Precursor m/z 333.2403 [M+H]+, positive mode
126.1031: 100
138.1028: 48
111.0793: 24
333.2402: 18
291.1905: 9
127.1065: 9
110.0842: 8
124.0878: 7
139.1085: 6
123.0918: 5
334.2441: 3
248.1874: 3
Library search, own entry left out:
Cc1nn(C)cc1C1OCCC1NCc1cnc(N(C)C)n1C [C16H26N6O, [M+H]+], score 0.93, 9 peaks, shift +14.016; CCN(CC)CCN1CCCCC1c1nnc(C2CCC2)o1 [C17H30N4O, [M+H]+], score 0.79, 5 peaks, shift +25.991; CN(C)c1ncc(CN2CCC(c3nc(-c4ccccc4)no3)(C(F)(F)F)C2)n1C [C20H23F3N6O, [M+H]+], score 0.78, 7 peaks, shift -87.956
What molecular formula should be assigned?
C17H28N6O
Top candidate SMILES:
c1c(C2OCCC2NCc2cnc(N(C)C)n2C)cnn1C(C)C
Which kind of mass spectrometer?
Bruker timsTOF Pro 2
Energy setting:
40 eV
CCS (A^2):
177.8
